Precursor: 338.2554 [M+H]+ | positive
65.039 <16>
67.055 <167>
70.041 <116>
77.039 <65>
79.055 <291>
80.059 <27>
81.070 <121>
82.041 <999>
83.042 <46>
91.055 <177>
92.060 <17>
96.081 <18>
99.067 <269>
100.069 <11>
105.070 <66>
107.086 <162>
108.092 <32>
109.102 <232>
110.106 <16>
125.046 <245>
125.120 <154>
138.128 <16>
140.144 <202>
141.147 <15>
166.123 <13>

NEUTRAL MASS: 337.2478
FORMULA: C17H31N5O2
FRAGMENTS: 140.144 C9H18N+; 125.046 C4H5N4O+; 109.102 C8H13+; 107.086 C8H11+; 99.067 C3H7N4+; 82.041 C3H4N3+; 79.055 C6H7+; 67.055 C5H7+
SMILES: CN(CC1(O)CCCCCC1)C(=O)NCc1ncnn1C(C)(C)C
INSTRUMENT: Bruker timsTOF Pro 2
COLLISION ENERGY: 60 eV
CCS: 187.6
